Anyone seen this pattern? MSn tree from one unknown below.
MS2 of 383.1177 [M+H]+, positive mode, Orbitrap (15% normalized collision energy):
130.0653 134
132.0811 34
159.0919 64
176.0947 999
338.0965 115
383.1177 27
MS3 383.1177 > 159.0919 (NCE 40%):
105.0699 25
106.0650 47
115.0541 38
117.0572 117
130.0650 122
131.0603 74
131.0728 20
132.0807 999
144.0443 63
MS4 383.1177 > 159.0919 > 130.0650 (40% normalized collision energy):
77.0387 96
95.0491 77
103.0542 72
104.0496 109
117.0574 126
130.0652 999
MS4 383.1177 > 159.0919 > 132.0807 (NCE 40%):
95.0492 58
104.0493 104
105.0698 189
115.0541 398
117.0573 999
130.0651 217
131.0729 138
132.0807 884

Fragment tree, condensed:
C19H19N4O3S+ -(C9H8N2O3S)-> C10H11N2+ -(CH3N)-> C9H8N+
C19H19N4O3S+ -(C9H8N2O3S)-> C10H11N2+ -(CHN)-> C9H10N+
Formula: C19H18N4O3S
Smiles: NC(=O)C1CCN(S(=O)(=O)c2cnn(-c3ccccc3)c2)c2ccccc21
